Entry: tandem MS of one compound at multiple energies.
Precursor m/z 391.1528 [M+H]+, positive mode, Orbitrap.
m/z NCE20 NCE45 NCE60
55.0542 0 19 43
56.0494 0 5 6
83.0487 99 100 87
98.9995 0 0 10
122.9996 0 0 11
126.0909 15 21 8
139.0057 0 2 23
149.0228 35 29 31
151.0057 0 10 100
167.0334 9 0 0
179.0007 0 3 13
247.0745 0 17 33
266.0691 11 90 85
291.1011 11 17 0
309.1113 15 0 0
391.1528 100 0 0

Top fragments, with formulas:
309.1113 C14H18ClN4O2+, 291.1011 C14H16ClN4O+, 247.0745 C12H12ClN4+, 126.0909 C7H12NO+, 83.0487 C5H7O+, 55.0542 C4H7+
Predicted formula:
C19H23ClN4O3
Any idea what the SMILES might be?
CCCc1nc(C(=O)N2CCOCC23CCOC3)nn1-c1ccccc1Cl
